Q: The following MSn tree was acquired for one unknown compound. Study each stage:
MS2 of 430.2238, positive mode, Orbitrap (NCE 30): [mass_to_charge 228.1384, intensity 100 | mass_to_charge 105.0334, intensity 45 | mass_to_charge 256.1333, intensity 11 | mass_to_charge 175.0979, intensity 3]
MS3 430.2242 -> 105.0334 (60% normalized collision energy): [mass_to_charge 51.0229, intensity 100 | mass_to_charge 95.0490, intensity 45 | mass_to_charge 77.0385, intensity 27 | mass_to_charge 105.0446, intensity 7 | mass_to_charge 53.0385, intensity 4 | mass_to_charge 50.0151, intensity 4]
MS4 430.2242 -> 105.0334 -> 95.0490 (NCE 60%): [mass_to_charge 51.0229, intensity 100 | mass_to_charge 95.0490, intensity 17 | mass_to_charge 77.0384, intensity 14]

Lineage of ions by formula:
C25H28N5O2+ -(C18H23N5O)-> C7H5O+
adduct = [M+H]+
formula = C25H27N5O2
smiles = Cn1cnnc1-c1cccc(NC(=O)C2CC3CCCCC3N2C(=O)c2ccccc2)c1
